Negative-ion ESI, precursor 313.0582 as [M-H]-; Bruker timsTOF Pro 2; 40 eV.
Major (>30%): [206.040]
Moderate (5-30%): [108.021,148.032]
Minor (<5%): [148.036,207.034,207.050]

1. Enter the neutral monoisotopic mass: 314.0649
2. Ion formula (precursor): C12H11F2N4O2S-
3. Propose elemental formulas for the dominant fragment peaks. 206.040 C9H8N3OS-
4. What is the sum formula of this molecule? C12H12F2N4O2S
5. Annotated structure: c1c(OC)cccc1-c1nsc(NC(=O)NCC(F)F)n1
